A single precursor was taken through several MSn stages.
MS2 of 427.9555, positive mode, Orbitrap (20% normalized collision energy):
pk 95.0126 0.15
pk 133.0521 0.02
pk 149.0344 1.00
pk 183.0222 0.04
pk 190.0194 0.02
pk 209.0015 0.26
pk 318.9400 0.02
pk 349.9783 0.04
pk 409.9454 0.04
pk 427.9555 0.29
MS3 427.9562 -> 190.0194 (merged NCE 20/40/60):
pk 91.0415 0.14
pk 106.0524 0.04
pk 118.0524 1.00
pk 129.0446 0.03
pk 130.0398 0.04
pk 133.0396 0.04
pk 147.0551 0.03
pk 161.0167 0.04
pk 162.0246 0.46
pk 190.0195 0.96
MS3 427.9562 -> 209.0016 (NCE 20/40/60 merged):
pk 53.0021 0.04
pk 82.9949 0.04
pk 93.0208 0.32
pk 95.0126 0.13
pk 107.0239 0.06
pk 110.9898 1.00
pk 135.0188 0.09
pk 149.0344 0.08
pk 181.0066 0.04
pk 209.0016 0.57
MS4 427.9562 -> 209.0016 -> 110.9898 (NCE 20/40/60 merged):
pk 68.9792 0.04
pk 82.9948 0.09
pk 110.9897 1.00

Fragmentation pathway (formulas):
C14H11IN3O3S+ -(C6H6IN)-> C8H5N2O3S+
{"adduct": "[M+H]+", "formula": "C14H10IN3O3S", "smiles": "O=C(CSc1nnc(-c2ccco2)o1)Nc1ccc(I)cc1"}
